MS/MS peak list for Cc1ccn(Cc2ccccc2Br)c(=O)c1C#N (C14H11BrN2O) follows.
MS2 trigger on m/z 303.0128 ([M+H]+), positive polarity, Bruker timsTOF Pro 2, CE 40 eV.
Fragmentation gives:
89.0395 8 C7H5+
90.0472 18 C7H6+
168.9652 100 C7H6Br+
